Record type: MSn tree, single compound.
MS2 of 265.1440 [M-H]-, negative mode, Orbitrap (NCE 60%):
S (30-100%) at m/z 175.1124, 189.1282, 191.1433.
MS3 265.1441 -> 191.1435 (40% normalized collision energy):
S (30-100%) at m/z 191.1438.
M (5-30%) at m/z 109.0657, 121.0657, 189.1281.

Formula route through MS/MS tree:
C15H21O4- -(C2H2O3)-> C13H19O-
Question: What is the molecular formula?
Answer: C15H22O4
Question: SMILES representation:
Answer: C1C(C)(CO)C2CCC(C(=O)O)C13C(C)C(=O)CC23
